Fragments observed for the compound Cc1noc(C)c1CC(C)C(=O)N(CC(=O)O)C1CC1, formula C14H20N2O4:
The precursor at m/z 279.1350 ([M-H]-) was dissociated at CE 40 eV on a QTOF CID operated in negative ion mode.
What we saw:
+++ over 30%: 86.0608 [C4H8NO-] 114.0552 [C5H8NO2-]
++ 5 to 30%: 71.0498 [C4H7O-] 85.0292 [C4H5O2-] 94.0664 [C6H8N-] 95.0505 [C6H7O-] 96.0466 [C5H6NO-] 97.0660 [C6H9O-] 99.0808 108.0221 [C6H4O2-] 122.0595 [C7H8NO-] 123.0451 126.0927 [C7H12NO-] 137.0601 [C8H9O2-] 150.0568 [C8H8NO2-] 164.0719 [C9H10NO2-]
Ion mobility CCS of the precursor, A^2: 165.8
